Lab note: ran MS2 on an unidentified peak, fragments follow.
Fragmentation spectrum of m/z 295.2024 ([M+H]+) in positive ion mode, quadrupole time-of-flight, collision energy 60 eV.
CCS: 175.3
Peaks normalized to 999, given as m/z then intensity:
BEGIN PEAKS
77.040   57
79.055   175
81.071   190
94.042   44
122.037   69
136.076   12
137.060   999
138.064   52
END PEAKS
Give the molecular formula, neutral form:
C16H26N2O3
Structure, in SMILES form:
CCc1oc(C(=O)N2CC(C)N(CCO)C(C)C2)cc1C
